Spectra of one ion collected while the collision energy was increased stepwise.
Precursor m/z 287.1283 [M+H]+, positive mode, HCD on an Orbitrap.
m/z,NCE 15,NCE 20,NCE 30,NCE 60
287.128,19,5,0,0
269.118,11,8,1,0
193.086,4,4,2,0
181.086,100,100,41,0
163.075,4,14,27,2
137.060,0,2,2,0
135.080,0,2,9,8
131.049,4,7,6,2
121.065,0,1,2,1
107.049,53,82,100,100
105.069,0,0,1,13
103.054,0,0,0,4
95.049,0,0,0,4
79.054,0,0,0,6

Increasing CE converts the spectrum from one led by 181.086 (C10H13O3+) to one led by 107.049 (C7H7O+).
{"formula": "C17H18O4", "smiles": "COc1cccc(OC)c1C(=O)CCc1ccc(O)cc1", "name": "1-(2,6-dimethoxyphenyl)-3-(4-hydroxyphenyl)propan-1-one"}
